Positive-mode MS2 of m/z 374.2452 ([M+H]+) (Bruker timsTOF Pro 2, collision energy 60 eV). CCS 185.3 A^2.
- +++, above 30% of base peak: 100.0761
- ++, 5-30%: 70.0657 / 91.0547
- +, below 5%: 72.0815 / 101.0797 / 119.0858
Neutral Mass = 373.2365
Fragments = 119.0858 C9H11+, 100.0761 C5H10NO+, 72.0815 C4H10N+, 70.0657 C4H8N+
Diagnostic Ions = 100.0761 = methylene-morpholinium
Formula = C21H31N3O3
Rdbe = 8
Smiles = CC(C)(CC(=O)N1CCN(C(=O)CN2CCOCC2)CC1)c1ccccc1
